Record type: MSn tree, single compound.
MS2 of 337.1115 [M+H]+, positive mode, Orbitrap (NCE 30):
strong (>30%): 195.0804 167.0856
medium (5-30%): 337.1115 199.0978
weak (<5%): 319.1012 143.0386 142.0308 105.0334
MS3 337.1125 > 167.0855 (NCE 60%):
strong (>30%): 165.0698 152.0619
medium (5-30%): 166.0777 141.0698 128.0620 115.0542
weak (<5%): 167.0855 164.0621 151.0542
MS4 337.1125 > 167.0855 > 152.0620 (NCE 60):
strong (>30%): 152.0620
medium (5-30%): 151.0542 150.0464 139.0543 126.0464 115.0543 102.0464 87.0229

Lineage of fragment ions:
C18H17N4OS+ -(C5H6N4OS)-> C13H11+ -(CH3)-> C12H8+
{"formula": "C18H16N4OS", "smiles": "Nc1cc(N)nc(SC(C(=O)c2ccccc2)c2ccccc2)n1"}
